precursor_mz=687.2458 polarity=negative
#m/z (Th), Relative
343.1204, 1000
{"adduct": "[2M-H]-", "formula": "C20H16N4O2", "instrument": "Bruker timsTOF Pro 2", "collision_energy": "40 eV", "ccs": "263.9"}
